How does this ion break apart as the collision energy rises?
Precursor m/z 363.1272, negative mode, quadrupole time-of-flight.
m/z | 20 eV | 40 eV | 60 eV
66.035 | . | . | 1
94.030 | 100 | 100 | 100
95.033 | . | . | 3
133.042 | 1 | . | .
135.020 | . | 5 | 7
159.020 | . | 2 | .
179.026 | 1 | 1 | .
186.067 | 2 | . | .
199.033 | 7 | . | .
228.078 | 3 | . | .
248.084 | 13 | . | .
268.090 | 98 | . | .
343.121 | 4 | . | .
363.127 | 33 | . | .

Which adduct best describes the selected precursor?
[M-H]-
Identify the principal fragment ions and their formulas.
268.090 C12H12F2N3O2-, 248.084 C12H11FN3O2-, 94.030 C5H4NO-
Neutral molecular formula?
C17H18F2N4O3
Deduced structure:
O=C(Nc1cccnc1OCC(F)F)N1CCC(Oc2cccnc2)C1
